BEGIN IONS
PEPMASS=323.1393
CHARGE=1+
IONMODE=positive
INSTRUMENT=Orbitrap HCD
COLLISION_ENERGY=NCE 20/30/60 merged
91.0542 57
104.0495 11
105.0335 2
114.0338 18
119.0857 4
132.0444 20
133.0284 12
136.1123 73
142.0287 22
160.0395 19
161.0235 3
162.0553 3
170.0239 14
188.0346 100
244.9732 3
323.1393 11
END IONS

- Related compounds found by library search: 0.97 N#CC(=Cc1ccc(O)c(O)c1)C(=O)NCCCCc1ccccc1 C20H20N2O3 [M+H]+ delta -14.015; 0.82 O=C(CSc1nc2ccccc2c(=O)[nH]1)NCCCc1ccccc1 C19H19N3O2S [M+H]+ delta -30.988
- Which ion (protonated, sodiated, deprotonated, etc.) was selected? [M+H]+
- Neutral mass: 322.1317
- Formula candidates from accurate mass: C19H18N2O3 (+0.9 ppm), C12H18N8OS (-1.3 ppm), C16H19FN2O4 (-2.7 ppm), C13H19N6O2P (+4.1 ppm); 26 CHNOPSFCl formulas within 5 ppm
- Neutral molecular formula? C19H18N2O3
- The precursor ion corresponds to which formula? C19H19N2O3+
- Do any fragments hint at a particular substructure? 91.0542 = benzyl/tropylium
- Output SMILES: N#CC(=Cc1ccc(O)c(O)c1)C(=O)NCCCc1ccccc1
- Assigned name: TYRPHOSTIN AG 555
